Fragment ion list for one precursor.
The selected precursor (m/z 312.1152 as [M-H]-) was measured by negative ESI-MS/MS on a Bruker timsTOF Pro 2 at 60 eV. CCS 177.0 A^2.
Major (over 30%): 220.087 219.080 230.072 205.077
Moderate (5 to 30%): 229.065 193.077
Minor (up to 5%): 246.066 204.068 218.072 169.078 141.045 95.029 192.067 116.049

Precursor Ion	C17H15FN3O2-
Formula	C17H16FN3O2
Groups	amide; alcohol; benzene ring; imidazole; aryl fluoride
Smiles	CC(O)C(=O)Nc1ccc2[nH]c(Cc3ccccc3F)nc2c1
